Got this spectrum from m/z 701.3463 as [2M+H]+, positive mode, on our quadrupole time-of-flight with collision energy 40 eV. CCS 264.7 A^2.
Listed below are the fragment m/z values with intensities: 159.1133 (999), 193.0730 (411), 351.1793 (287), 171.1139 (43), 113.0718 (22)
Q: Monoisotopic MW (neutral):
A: 350.1703
Q: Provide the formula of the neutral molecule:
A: C15H22N6O4
Q: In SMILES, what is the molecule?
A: CCOC(=O)N1CCN(Cc2nc3c([nH]2)c(=O)n(C)c(=O)n3C)CC1
